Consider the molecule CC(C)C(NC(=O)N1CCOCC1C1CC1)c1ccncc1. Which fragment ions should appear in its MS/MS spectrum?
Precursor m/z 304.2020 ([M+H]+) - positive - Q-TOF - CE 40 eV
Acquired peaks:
> 30 % | 134.048	177.103
5–30 % | 79.043	93.058	106.054	107.061
≤ 5 % | 124.076	149.108
Ion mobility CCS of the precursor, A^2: 179.8
